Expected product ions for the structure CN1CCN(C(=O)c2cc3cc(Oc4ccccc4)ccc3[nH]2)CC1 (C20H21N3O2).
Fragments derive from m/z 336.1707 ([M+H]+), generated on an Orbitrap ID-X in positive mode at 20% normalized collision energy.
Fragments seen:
strong (>30%): 101.1071 236.0708 336.1709
medium (5-30%): 127.0864
weak (<5%): 99.0914
